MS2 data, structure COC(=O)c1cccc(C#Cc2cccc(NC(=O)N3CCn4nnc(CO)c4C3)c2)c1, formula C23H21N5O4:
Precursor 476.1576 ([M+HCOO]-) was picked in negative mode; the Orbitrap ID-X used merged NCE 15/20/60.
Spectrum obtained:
| m/z | rel. int. | ion |
|---|---|---|
| 52.0188 | 94 | C3H2N- |
| 80.0375 | 25 | C4H4N2- |
| 95.0610 | 74 |  |
| 123.0672 | 84 | C5H7N4- |
| 135.0672 | 32 | C6H7N4- |
| 153.0775 | 644 |  |
| 250.0869 | 463 | C16H12NO2- |
| 361.1302 | 25 |  |
| 430.1518 | 999 | C23H20N5O4- |
